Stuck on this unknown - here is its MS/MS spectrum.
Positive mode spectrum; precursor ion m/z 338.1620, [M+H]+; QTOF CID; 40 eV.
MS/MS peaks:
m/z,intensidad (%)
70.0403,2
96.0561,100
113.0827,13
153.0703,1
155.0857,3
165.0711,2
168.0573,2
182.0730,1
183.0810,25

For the [M+H]+ case the neutral comes to 338.1620 - 1.0073 = 337.1547 Da.
Within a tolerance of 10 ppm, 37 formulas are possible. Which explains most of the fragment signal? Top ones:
C15H20FN5O3 -0.9 ppm, 100%
C18H19N5O2 +2.5 ppm, 100%
C13H17F2N9 -8.2 ppm, 100%
C11H24N5O5P +9.5 ppm, 100%
C16H18F3N5 +9.8 ppm, 100%
Explained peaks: C18H19N5O2 ties C13H17F2N9. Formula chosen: C18H19N5O2 (+2.5 ppm, RDBE 12).
Given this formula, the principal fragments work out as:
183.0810 C13H11O+, loss of C5H9N5O
113.0827 C4H9N4+, loss of C14H11NO2
96.0561 C4H6N3+, loss of C14H14N2O2
Observed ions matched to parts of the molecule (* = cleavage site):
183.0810 *Cc1cccc(Oc2ccccc2)c1
113.0827 *NC(C)c1nc[nH]n1
96.0561 *C(C)c1nc[nH]n1
What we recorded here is 1-[(3-phenoxyphenyl)methyl]-3-[1-(1H-1,2,4-triazol-3-yl)ethyl]urea, with formula C18H19N5O2 and SMILES CC(NC(=O)NCc1cccc(Oc2ccccc2)c1)c1nc[nH]n1.
